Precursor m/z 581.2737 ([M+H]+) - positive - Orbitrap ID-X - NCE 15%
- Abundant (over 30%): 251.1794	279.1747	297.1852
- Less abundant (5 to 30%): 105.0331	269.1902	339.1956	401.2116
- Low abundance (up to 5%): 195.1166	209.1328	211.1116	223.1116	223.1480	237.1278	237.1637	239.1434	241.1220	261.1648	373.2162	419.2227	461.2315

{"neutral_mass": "580.2672", "precursor_ion": "C33H41O9+", "fragments": "461.2315 C29H33O5+, 419.2227 C27H31O4+, 401.2116 C27H29O3+, 339.1956 C22H27O3+, 105.0331 C7H5O+", "diagnostic_ions": "105.0331 = benzoyl", "formula": "C33H40O9", "rdbe": "14", "class": "Lipids and lipid-like molecules / Prenol lipids", "np_class": "Terpenoids / Diterpenoids", "groups": "ester; ketone; benzene ring", "smiles": "CC(=O)OCC1=CCC2C(C=C(C)C(=O)C3(OC(C)=O)CC(C)C(OC(=O)c4ccccc4)C3C1OC(C)=O)C2(C)C", "name": "Euphorbia factor L7b"}
